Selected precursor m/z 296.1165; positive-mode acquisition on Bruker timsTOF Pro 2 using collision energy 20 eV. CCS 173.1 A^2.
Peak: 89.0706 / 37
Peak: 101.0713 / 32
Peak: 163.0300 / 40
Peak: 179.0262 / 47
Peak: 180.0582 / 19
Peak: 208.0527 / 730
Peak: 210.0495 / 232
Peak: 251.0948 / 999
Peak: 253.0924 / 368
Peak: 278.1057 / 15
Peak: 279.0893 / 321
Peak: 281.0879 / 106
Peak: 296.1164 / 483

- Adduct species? [M+H]+
- Theoretical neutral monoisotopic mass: 295.1088
- Empirical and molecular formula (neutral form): C14H18ClN3O2
- Which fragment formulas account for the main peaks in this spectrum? 279.0893 C14H16ClN2O2+; 251.0948 C13H16ClN2O+; 208.0527 C11H11ClNO+
- How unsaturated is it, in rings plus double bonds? 7
- Structure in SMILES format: CC(NC(=O)C1CNCC1c1ccc(Cl)cc1)C(N)=O
